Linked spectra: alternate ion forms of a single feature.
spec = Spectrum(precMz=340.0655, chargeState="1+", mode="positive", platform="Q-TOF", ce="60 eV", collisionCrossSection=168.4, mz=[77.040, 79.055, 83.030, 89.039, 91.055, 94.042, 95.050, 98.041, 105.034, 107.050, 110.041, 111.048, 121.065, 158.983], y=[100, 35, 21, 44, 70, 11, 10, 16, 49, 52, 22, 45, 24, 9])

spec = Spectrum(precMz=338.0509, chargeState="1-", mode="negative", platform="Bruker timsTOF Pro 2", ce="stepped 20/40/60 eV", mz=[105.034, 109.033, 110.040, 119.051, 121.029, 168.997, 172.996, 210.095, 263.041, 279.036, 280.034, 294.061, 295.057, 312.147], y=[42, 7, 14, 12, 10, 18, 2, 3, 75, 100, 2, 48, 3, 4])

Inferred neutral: 339.0582 from 340.0655 as [M+H]+, 339.0582 from 338.0509 as [M-H]-
Composition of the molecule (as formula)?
C15H14FNO5S
Which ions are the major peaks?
from the [M+H]+ precursor, 110.041 C6H5FN+; 107.050 C7H7O+; 105.034 C7H5O+; 89.039 C7H5+
Putative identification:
2-{3-[(3-fluorophenyl)sulfamoyl]-4-methoxyphenyl}acetic acid
Candidate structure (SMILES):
COc1ccc(CC(=O)O)cc1S(=O)(=O)Nc1cccc(F)c1
